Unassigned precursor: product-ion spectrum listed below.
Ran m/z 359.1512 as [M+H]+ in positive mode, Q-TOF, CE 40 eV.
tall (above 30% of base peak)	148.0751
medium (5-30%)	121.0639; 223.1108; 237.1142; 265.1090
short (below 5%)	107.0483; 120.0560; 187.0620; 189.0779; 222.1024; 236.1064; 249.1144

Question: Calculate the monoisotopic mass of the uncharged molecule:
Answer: 358.1430
Question: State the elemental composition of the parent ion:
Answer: C21H19N4O2+
Question: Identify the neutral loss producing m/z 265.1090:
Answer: C6H6O
Question: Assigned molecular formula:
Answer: C21H18N4O2
Question: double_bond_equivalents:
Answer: 15
Question: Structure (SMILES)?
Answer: c1ccccc1OC(C(=O)Nc1cnc2[nH]nc(C)c2c1)c1ccccc1
